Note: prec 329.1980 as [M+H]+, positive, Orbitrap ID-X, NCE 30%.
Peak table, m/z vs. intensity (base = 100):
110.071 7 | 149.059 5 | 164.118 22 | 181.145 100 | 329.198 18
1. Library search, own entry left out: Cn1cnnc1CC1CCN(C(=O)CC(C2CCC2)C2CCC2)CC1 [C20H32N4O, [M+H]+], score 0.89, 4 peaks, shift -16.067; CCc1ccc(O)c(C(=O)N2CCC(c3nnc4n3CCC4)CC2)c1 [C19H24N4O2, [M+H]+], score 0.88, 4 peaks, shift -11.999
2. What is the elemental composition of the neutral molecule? C18H24N4O2
3. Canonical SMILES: CCc1ccc(O)c(C(=O)NC2CCN(c3nccn3C)CC2)c1
